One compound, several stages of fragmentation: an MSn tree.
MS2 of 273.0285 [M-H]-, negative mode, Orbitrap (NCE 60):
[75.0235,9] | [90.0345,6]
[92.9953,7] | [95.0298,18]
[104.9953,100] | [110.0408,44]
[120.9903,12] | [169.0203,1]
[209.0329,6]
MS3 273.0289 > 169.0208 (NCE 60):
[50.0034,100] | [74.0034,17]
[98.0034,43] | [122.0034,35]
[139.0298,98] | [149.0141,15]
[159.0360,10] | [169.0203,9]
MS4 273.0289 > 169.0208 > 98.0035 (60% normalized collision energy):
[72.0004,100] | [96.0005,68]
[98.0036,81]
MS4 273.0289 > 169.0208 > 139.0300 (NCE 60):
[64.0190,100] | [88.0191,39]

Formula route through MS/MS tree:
C11H5F4N2O2- -(CH3F3O2)-> C10H2FN2-
{"formula": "C11H6F4N2O2", "smiles": "c1(F)ccccc1-n1ncc(C(=O)O)c1C(F)(F)F", "name": "1-(2-fluorophenyl)-5-(trifluoromethyl)-1H-pyrazole-4-carboxylic acid"}
